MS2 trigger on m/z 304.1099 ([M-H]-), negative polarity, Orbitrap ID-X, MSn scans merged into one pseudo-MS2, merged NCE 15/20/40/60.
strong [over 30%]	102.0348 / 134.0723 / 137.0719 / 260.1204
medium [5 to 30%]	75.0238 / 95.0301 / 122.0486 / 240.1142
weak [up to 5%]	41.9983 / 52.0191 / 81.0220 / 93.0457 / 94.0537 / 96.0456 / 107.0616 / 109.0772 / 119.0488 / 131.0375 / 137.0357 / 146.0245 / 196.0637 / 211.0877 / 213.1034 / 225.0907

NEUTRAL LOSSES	CO2 (carbon dioxide) to 260.1204
FORMULA	C15H16FN3O3
NAME	2-(2-fluorophenyl)-2-[(1,3,5-trimethyl-1H-pyrazol-4-yl)formamido]acetic acid
SMILES	Cc1nn(C)c(C)c1C(=O)NC(C(=O)O)c1ccccc1F
